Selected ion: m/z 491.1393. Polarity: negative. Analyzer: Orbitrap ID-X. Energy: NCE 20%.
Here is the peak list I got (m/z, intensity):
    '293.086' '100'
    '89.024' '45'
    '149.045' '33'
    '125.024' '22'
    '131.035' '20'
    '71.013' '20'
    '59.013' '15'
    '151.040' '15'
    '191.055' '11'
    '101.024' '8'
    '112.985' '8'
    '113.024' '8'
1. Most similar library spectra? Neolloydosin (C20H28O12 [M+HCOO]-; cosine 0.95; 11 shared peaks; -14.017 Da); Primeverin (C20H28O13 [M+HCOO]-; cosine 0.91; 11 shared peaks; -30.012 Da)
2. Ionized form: [M+HCOO]-
3. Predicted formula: C19H26O12
4. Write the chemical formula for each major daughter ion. 293.086 C11H17O9-; 151.040 C8H7O3-; 149.045 C5H9O5-; 131.035 C5H7O4-; 125.024 C6H5O3-; 89.024 C3H5O3-; 71.013 C3H3O2-; 59.013 C2H3O2-
5. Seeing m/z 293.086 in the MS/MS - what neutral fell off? C9H10O5
6. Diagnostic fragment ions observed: 113.024 = hexuronic-acid or hexose ring fragment; 59.013 = acetate or sugar cross-ring ion
7. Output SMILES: COC(=O)c1ccccc1OC1OC(COC2OCC(O)C(O)C2O)C(O)C(O)C1O
8. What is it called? Gaultherin
9. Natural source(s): Paeonia tenuifolia, Paeonia anomala, Gaultheria pyroloides, among others
